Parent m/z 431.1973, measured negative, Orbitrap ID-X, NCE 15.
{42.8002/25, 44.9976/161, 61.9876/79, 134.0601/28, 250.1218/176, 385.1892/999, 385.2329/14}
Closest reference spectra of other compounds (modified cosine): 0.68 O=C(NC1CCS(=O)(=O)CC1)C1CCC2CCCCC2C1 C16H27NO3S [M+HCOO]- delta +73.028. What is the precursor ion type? [M+HCOO]-. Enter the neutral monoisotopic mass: 386.1994. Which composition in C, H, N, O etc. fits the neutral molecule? C25H26N2O2. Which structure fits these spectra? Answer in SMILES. Cc1ccc(CNC(=O)C(Cc2ccccc2)NC(=O)c2ccc(C)cc2)cc1.
